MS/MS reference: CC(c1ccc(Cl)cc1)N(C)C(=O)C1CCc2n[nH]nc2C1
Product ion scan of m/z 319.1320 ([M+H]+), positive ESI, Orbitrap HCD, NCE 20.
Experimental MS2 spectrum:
1) 94.0651 [4] C6H8N+
2) 96.0807 [32] C6H10N+
3) 122.0600 [3]
4) 126.0912 [4] C7H12NO+
5) 139.0308 [65] C8H8Cl+
6) 153.1021 [100]
7) 180.9842 [4]
8) 181.1083 [3] C8H13N4O+
9) 319.1318 [8] C16H20ClN4O+
